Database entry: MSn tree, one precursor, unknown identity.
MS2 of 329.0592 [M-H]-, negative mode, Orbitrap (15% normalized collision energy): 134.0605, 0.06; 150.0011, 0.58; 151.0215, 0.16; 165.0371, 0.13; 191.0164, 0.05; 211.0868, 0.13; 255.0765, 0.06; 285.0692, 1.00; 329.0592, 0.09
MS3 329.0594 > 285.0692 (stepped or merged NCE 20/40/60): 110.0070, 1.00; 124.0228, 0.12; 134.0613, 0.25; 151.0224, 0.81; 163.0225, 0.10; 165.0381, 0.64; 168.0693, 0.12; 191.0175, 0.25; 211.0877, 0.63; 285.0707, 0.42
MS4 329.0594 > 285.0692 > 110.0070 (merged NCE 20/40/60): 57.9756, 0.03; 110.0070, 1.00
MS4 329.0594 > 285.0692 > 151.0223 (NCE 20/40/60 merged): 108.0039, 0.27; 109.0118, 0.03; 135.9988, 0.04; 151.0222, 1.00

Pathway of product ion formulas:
C16H13N2O4S- -(CO2)-> C15H13N2O2S- -(C10H9NO2)-> C5H4NS-
C16H13N2O4S- -(CO2)-> C15H13N2O2S- -(C7H6N2O)-> C8H7OS-
1. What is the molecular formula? C16H14N2O4S
2. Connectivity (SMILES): c1cc(C(C)=O)ccc1NC(=O)CSc1ncccc1C(=O)O
